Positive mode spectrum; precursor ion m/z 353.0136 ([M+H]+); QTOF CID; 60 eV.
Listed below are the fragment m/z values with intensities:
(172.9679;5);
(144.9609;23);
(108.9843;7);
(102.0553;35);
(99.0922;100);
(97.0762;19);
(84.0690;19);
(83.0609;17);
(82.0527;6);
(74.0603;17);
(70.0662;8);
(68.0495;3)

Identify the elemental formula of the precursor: C12H15Cl2N2O4S+. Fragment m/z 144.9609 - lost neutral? C6H12N2O4S. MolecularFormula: C12H14Cl2N2O4S. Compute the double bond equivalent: 6. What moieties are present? carboxylic acid; tertiary amine; sulfonamide; benzene ring; piperazine; aryl chloride. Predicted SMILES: C1CN(CC(=O)O)CCN1S(=O)(=O)c1ccc(Cl)c(Cl)c1.
